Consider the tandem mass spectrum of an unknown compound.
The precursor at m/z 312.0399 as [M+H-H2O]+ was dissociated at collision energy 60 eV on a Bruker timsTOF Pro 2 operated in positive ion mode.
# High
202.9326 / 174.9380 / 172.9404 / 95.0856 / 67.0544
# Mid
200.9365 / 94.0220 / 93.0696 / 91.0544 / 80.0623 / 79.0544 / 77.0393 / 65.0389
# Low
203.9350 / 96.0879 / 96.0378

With [M+H-H2O]+ as the ion type, we get M = 312.0399 + 17.0033 = 329.0432.
Allowing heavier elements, C14H17BrFNO2 fits at +1.6 ppm (RDBE 6).
Here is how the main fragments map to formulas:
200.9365 C7H3BrFO+, loss of C7H13N
172.9404 C6H3BrF+, loss of C8H13NO
95.0856 C7H11+, loss of C7H5BrFNO
94.0220 C6H3F+, loss of C8H13BrNO
93.0696 C7H9+, loss of C7H7BrFNO
91.0544 C7H7+, loss of C7H9BrFNO
80.0623 C6H8+, loss of C8H8BrFNO
67.0544 C5H7+, loss of C9H9BrFNO
65.0389 C5H5+, loss of C9H11BrFNO
Cleaved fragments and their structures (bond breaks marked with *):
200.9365 *C(=O)c1ccc(Br)c(F)c1
172.9404 *c1ccc(Br)c(F)c1
95.0856 *C1CCC(*)(C)CC1
94.0220 *c1ccc(*)c(F)c1
The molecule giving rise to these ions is CC1(O)CCC(NC(=O)c2ccc(Br)c(F)c2)CC1 (C14H17BrFNO2).
